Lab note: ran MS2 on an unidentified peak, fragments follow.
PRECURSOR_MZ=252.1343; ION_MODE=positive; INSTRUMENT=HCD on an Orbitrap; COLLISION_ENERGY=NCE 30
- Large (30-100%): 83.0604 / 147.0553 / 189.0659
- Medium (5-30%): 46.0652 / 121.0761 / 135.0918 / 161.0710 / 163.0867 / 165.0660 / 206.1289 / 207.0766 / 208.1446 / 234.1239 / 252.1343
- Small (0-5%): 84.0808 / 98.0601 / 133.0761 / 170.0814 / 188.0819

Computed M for [M+H]+: 252.1343 - 1.0073 = 251.1270
Within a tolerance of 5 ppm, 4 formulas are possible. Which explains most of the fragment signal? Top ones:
C12H17N3O3 +0.1 ppm, 71%
C10H19F2N3S +1.0 ppm, 15%
C7H18ClN7O +3.5 ppm, 14%
m/z 147.0553: C8H7N2O+ (C12H17N3O3); unassigned (C10H19F2N3S).
The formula C12H17N3O3 best accounts for the observed fragments, at +0.1 ppm and RDBE 6.
Fragment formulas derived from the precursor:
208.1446 C11H18N3O+, loss of carbon dioxide (CO2)
189.0659 C10H9N2O2+, loss of C2H9NO
163.0867 C9H11N2O+, loss of C3H7NO2
161.0710 C9H9N2O+, loss of C3H9NO2
147.0553 C8H7N2O+, loss of C4H11NO2
121.0761 C7H9N2+, loss of C5H9NO3
83.0604 C4H7N2+, loss of C8H11NO3
Structural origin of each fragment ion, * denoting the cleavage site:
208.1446 *C1CCC(=O)N(CC)C1c1ccnn1C
83.0604 *c1ccnn1C
Solution: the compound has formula C12H17N3O3 and SMILES CCN1C(=O)CCC(C(=O)O)C1c1ccnn1C.
Stereochemical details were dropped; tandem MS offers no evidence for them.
